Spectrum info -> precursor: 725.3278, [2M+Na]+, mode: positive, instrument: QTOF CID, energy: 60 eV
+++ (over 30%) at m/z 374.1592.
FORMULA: C19H21N5O2
PRECURSOR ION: C38H42N10NaO4+
RDBE: 12
